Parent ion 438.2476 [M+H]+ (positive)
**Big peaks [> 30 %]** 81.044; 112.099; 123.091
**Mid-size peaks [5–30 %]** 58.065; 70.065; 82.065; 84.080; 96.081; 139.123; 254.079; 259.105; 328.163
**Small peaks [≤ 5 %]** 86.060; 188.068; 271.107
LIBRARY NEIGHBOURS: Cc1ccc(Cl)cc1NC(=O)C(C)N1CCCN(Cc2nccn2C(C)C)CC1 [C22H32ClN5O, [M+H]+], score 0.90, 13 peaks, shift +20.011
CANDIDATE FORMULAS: C22H30F3N5O (+0.2 ppm), C24H36FNO3S (+0.8 ppm), C22H38F3NS2 (+1.3 ppm), C19H31F4N5O2 (-2.4 ppm); 35 CHNOPSFCl formulas within 5 ppm
FORMULA: C22H30F3N5O
FRAGMENTS: 254.079 C13H11F3NO+, 123.091 C7H11N2+, 112.099 C6H12N2+, 81.044 C4H5N2+, 70.065 C4H8N+
SMILES: n1(C(C)C)ccnc1CN1CCCN(C(C)C(=O)Nc2ccccc2C(F)(F)F)CC1
INSTRUMENT: Orbitrap ID-X
COLLISION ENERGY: NCE 45%
